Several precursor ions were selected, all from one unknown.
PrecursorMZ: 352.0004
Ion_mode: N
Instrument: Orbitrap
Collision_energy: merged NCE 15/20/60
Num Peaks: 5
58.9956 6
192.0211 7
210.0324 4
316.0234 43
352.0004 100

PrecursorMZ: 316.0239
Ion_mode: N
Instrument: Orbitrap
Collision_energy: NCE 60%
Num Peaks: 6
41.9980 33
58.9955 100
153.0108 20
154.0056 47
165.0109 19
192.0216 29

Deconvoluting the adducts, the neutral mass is 317.0310 from 352.0004 as [M+Cl]-; 317.0312 from 316.0239 as [M-H]-.
Q: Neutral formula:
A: C13H16ClNO2S2
Q: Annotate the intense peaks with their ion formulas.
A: from the [M-H]- precursor, 192.0216 C10H7ClNO-; 165.0109 C9H6ClO-; 153.0108 C8H6ClO-; 58.9955 C2H3S-; 41.9980 CNO-
Q: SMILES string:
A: O=C(NCC1(O)CSCCSC1)c1cccc(Cl)c1
